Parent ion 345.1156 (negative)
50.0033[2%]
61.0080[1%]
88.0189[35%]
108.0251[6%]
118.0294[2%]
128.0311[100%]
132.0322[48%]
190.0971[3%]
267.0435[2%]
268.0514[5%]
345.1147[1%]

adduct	[M-H]-
neutral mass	346.1241
formula	C17H16F2N4O2
rdbe	11
smiles	CN(C)Cc1noc2ccc(NC(=O)Nc3c(F)cccc3F)cc12
instrument	Orbitrap ID-X, MSn scans merged into one pseudo-MS2
collision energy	stepped or merged NCE 15/20/40/60
